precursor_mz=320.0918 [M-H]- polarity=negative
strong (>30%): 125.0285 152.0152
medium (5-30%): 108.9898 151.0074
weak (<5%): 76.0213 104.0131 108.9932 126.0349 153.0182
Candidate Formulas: C14H15F4NO3 (+0.8 ppm), C20H16FNS (+1.0 ppm), C11H17ClFN5O3 (-4.1 ppm), C14H18F3NO2S (-6.1 ppm); 61 CHNOPSFCl formulas within 10 ppm
Formula: C14H15F4NO3
Precursor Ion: C14H14F4NO3-
Fragments: 152.0152 C7H3FNO2-; 151.0074 C7H2FNO2-; 125.0285 C6H4FNO-; 108.9898 C3F3O-
Name: 3,3,3-trifluoro-N-{5-fluoro-2-[(oxolan-2-yl)methoxy]phenyl}propanamide
Smiles: O=C(CC(F)(F)F)Nc1cc(F)ccc1OCC1CCCO1
Instrument: Bruker timsTOF Pro 2
Collision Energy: 60 eV
Ccs: 165.5
